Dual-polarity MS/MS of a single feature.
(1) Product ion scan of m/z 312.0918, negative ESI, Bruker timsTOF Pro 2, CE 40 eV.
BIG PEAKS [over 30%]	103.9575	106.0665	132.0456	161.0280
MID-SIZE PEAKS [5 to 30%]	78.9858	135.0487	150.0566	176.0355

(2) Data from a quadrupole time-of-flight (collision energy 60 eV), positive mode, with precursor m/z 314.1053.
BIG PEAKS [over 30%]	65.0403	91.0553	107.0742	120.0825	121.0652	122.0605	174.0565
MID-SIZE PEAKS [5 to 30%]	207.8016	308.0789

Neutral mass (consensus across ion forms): 313.0991 from 312.0918 as [M-H]-, 313.0980 from 314.1053 as [M+H]+
Q: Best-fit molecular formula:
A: C14H19NO5S
Q: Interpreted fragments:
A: from the [M+H]+ precursor, 174.0565 C10H8NO2+; 122.0605 C7H8NO+; 121.0652 C8H9O+; 107.0742 C7H9N+; 91.0553 C7H7+
Q: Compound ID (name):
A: 2-methyl-4-[2-(2-methylpropane-2-sulfonyl)acetamido]benzoic acid
Q: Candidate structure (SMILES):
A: Cc1cc(NC(=O)CS(=O)(=O)C(C)(C)C)ccc1C(=O)O
